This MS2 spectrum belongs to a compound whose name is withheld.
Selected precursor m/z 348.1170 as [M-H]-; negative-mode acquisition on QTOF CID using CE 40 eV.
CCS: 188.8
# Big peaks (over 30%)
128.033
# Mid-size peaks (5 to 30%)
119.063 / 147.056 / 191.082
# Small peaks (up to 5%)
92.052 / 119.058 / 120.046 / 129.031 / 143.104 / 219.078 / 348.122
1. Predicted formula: C17H17F2N3O3
2. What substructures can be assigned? amide; methoxy; aniline nitrogen; benzene ring; aryl fluoride
3. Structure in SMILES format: COCC(=O)Nc1cccc(NCC(=O)Nc2ccc(F)c(F)c2)c1
